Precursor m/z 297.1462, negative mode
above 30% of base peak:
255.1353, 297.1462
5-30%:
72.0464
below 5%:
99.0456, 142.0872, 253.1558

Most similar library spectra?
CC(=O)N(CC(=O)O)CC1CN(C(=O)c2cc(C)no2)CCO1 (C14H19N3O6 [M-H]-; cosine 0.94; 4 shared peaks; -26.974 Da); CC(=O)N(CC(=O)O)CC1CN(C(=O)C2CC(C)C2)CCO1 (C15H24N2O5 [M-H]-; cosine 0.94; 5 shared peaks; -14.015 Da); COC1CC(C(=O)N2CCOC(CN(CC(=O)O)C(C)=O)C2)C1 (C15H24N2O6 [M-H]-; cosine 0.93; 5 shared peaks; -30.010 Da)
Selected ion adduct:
[M-H]-
Candidate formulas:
C10H18F4N6 (+1.9 ppm), C14H22N2O5 (+2.0 ppm), C17H21F3O (-3.3 ppm); 25 CHNOPSFCl formulas within 10 ppm
Identify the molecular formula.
C14H22N2O5
Translate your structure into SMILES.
CC(=O)N(CC(=O)O)CC1CN(C(=O)C2CCC2)CCO1
Which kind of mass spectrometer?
Bruker timsTOF Pro 2
CE:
20 eV
Collision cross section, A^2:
168.9
